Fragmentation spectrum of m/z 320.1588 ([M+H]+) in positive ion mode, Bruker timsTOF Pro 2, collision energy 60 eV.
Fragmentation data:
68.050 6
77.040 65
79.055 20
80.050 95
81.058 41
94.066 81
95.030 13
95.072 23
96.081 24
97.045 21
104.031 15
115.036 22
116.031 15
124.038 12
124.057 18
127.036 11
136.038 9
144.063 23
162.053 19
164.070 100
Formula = C14H20F3N3O2
Smiles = O=C(NCC12CNCC1(C(F)(F)F)C2)N1CC(O)(C2CC2)C1
